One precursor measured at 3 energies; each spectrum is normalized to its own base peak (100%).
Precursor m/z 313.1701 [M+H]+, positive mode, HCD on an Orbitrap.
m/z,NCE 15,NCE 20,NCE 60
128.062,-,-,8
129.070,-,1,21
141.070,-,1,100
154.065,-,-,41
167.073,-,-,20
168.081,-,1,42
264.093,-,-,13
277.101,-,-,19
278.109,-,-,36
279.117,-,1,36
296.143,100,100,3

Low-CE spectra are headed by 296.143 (C22H18N+); high-CE spectra are headed by 141.070 (C11H9+).
Q: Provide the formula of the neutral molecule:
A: C22H20N2
Q: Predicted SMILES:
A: NC(c1ccc2ccccc2c1)C(N)c1ccc2ccccc2c1
Q: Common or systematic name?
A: (1S,2S)-1,2-di(naphthalen-2-yl)ethane-1,2-diamine
